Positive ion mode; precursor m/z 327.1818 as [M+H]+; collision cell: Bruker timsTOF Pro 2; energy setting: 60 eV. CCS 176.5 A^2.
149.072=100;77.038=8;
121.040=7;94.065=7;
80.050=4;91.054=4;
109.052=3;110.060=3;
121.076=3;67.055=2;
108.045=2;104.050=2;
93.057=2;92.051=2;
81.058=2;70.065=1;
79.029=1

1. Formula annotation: C18H22N4O2
2. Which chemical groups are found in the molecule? amide; pyridine; pyrrolidine; pyrazole
3. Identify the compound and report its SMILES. O=C(c1[nH]nc2c1CCCC2)N1CCC(OCc2ccncc2)C1
